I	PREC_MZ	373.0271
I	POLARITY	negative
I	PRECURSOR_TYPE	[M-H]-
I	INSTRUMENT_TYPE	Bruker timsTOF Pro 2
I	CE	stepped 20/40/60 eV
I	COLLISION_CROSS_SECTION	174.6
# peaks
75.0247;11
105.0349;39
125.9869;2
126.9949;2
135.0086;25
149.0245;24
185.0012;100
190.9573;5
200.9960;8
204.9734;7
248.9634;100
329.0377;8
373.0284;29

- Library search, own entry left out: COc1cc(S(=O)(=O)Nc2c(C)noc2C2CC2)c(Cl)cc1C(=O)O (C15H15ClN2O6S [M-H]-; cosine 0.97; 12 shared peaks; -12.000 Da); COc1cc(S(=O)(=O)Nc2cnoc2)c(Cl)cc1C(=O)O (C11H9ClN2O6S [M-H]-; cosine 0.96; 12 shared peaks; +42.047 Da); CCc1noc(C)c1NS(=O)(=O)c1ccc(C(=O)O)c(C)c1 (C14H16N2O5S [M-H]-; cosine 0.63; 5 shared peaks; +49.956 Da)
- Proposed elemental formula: C14H15ClN2O6S
- Which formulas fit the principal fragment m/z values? 248.9634 C8H6ClO5S-; 185.0012 C8H6ClO3-; 105.0349 C7H5O-
- What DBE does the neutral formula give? 8
- Which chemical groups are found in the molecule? carboxylic acid, methoxy, sulfonamide, benzene ring, aryl chloride
- Annotation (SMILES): S(=O)(=O)(Nc1c(C)noc1CC)c1cc(OC)c(C(=O)O)cc1Cl
